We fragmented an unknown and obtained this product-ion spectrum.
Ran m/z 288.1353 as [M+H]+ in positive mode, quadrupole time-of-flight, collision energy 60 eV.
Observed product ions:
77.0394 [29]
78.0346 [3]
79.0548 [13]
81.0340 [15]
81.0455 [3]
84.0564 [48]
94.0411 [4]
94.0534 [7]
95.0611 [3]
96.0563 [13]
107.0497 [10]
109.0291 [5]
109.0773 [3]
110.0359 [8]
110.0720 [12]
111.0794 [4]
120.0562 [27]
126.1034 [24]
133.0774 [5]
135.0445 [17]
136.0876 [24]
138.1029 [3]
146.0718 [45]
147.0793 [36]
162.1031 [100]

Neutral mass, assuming [M+H]+: 288.1353 - 1.0073 = 287.1280 Da.
Considering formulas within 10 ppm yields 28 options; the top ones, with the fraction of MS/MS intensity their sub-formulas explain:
C13H22NO4P -2.2 ppm, 100%
C15H17N3O3 +3.6 ppm, 100%
C9H18N7O2P +7.2 ppm, 100%
C8H14FN9O2 +9.0 ppm, 100%
Result: C15H17N3O3 (+3.6 ppm, RDBE 9). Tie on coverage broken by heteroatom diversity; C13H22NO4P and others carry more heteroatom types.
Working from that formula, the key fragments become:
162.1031 C9H12N3+, loss of C6H6O3
146.0718 C8H8N3+, loss of C7H10O3
136.0876 C7H10N3+, loss of C8H8O3
126.1034 C6H12N3+, loss of C9H6O3
120.0562 C6H6N3+, loss of C9H12O3
84.0564 C3H6N3+, loss of C12H12O3
77.0394 C6H5+, loss of C9H13N3O3; phenyl
Substructures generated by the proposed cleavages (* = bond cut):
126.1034 *Nc1cc(C(C)C)n[nH]1
84.0564 *Nc1cc(*)n[nH]1
77.0394 *c1ccccc1*
The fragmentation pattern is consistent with C(=O)(Nc1cc(C(C)C)n[nH]1)C1COc2ccccc2O1, formula C15H17N3O3.
